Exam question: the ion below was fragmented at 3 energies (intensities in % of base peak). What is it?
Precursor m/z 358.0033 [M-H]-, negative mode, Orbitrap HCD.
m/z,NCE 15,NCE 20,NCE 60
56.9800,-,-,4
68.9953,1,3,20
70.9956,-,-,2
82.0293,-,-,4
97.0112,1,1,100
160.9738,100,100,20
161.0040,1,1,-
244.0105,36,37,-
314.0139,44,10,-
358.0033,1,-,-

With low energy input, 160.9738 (C5H5O2S2-) is the prominent product ion; with high energy input, 97.0112 (C5H5S-) is.
Q: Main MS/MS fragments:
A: 314.0139 C10H11F3NO3S2-; 244.0105 C9H10NO3S2-; 160.9738 C5H5O2S2-; 97.0112 C5H5S-; 68.9953 CF3-
Q: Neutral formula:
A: C11H12F3NO5S2
Q: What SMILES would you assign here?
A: Cc1csc(C(=O)O)c1S(=O)(=O)N1CCC(O)(C(F)(F)F)C1
